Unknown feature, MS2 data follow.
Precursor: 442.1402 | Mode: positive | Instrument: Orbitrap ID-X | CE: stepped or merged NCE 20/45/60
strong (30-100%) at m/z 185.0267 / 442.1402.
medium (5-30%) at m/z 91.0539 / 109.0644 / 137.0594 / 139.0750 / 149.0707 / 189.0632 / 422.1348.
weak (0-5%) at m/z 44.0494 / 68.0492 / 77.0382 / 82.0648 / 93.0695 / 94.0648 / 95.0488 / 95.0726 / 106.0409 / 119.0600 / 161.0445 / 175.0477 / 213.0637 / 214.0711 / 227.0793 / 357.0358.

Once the [M+H]+ adduct is accounted for, M = 442.1402 - 1.0073 = 441.1329 Da.
Formula: C20H22F3N3O3S, -1.1 ppm, RDBE 10 (one of 123 candidates at 5 ppm).
Interpretation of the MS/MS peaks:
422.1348 C20H22F2N3O3S+, loss of hydrogen fluoride (FH)
189.0632 C8H8F3N2+, loss of C12H15NO3S
185.0267 C8H9O3S+, loss of C12H14F3N3
119.0600 C7H7N2+, loss of C13H16F3NO3S
109.0644 C7H9O+, loss of C13H14F3N3O2S
91.0539 C7H7+, loss of C13H16F3N3O3S
44.0494 C2H6N+, loss of C18H17F3N2O3S
Pieces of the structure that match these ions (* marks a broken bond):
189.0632 *CN(C*)c1ccc(C(F)(F)F)cn1
185.0267 *S(=O)(=O)c1ccc(OC)c(C)c1
91.0539 *c1ccc(*)c(C)c1
Verdict: N1(S(=O)(=O)c2ccc(OC)c(C)c2)CC2CN(c3ccc(C(F)(F)F)cn3)CC2C1 (formula C20H22F3N3O3S).
